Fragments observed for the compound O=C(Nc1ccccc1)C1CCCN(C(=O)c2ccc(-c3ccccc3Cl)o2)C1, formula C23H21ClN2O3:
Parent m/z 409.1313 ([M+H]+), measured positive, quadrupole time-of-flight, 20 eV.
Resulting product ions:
- S (over 30%): 316.074 [C17H15ClNO3+],409.132 [C23H22ClN2O3+]
- M (5 to 30%): 138.056 [C7H8NO2+],205.005 [C11H6ClO2+],231.113 [C13H15N2O2+],288.078 [C16H15ClNO2+]
Collision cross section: 202.3
